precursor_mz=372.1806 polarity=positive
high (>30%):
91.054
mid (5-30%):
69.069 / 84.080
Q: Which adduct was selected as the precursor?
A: [M+H]+
Q: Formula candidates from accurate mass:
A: C21H25NO5 (+0.1 ppm), C12H27F2N7S2 (-1.1 ppm), C16H26ClN5O3 (+2.4 ppm); 29 CHNOPSFCl formulas within 5 ppm
Q: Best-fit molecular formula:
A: C21H25NO5
Q: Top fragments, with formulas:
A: 91.054 C7H7+
Q: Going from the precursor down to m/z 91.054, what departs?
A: C14H19NO5
Q: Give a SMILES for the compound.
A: CC(C)(C)Oc1ccc(CC(NC(=O)OCc2ccccc2)C(=O)O)cc1
Q: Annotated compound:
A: Z-TYR(TBU)-OH
Q: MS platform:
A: Orbitrap ID-X
Q: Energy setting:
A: NCE 60%
